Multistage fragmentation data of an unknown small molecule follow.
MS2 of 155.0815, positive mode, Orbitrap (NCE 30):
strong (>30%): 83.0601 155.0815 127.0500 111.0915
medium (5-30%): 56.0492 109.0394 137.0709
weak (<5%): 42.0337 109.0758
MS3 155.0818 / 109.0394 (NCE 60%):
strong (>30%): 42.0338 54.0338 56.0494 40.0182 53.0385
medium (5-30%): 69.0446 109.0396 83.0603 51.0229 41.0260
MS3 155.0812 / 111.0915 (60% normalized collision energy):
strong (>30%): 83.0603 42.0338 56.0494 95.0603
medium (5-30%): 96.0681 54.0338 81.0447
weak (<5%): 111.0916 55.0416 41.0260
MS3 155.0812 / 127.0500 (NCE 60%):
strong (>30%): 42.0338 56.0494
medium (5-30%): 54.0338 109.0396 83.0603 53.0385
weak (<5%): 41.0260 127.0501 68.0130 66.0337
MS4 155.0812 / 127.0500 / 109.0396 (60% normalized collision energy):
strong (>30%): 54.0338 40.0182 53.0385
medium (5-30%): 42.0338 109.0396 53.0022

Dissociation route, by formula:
C7H11N2O2+, minus C2H6O gives C5H5N2O+
C7H11N2O2+, minus CO2 gives C6H11N2+
C7H11N2O2+, minus C2H4 gives C5H7N2O2+, minus H2O gives C5H5N2O+
- Adduct: [M+H]+
- Which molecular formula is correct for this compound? C7H10N2O2
- Inferred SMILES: n1(CC)ncc(C(=O)O)c1C
